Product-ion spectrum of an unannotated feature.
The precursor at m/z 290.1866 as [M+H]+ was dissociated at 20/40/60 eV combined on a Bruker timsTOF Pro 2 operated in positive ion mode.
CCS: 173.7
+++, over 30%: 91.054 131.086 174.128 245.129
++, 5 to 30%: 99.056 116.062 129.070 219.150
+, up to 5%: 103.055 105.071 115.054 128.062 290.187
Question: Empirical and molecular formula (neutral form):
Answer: C16H23N3O2
Question: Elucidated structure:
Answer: CCNC(=O)NC(=O)C(C)N1CCC(c2ccccc2)C1
